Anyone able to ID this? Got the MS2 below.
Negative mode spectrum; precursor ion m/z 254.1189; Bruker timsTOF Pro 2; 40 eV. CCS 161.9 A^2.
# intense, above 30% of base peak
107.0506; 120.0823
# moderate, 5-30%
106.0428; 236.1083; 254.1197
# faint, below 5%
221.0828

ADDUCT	[M-H]-
NEUTRAL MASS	255.1259
PRECURSOR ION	C16H16NO2-
FRAGMENTS	236.1083 C16H14NO-; 120.0823 C8H10N-; 107.0506 C7H7O-; 106.0428 C7H6O-
FORMULA	C16H17NO2
SMILES	Cc1ccc(NC(=O)c2cccc(C)c2O)c(C)c1
